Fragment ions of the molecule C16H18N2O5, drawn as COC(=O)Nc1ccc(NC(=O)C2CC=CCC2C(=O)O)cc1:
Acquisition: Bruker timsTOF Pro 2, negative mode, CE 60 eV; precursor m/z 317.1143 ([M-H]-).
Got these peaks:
**BIG PEAKS [above 30% of base peak]** 106.053, 133.040
**MID-SIZE PEAKS [5-30%]** 159.021, 107.050, 105.045, 106.042, 165.067, 213.066, 237.066
**SMALL PEAKS [below 5%]** 79.055, 187.051, 77.039
